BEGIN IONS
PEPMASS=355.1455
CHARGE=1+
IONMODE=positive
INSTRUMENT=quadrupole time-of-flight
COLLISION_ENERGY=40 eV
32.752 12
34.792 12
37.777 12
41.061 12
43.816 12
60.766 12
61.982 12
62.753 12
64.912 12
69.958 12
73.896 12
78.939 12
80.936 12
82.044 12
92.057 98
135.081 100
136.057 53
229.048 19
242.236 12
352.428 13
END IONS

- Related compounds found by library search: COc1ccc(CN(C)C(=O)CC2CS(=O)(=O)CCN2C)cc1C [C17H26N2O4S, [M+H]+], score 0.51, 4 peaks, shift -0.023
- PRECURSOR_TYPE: [M+H]+
- Possible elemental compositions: C20H19FN2O3 (+0.7 ppm), C15H20ClFN6O (+3.1 ppm), C9H22ClF3N6O3 (-3.3 ppm); 75 CHNOPSFCl formulas within 10 ppm
- So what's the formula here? C20H19FN2O3
- MS2 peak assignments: 136.057 C8H7FN+, 135.081 C9H11O+
- Structural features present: ester; amide; methoxy; benzene ring; indole; aryl fluoride
- Inferred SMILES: COC(=O)CC(NC(=O)c1cc2cc(F)ccc2[nH]1)c1ccc(C)cc1
